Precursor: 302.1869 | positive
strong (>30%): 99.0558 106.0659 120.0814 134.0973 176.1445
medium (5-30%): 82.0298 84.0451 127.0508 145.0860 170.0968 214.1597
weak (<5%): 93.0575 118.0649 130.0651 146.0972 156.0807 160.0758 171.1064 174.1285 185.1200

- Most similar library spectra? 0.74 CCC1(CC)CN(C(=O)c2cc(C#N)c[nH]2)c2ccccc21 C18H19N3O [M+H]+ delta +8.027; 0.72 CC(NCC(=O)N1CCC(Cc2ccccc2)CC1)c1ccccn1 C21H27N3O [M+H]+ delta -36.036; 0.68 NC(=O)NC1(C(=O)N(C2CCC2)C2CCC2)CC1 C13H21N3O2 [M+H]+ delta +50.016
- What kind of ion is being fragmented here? [M+H]+
- Formula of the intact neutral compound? C17H23N3O2
- What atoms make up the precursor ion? C17H24N3O2+
- Major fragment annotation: 176.1445 C12H18N+; 106.0659 C7H8N+; 99.0558 C4H7N2O+
- Which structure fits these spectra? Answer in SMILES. CCC1(CC)CN(C(=O)C2(NC(N)=O)CC2)c2ccccc21
- MS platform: Bruker timsTOF Pro 2
- Collision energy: 40 eV
- Collision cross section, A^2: 171.7
